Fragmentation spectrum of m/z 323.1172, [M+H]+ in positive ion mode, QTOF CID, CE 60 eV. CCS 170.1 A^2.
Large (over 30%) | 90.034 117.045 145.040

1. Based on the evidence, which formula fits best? C14H18N4O3S
2. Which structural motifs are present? amide, sulfonamide, pyridine, piperidine, imidazole
3. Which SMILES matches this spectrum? CNS(=O)(=O)C1CCN(C(=O)c2cn3ccccc3n2)CC1
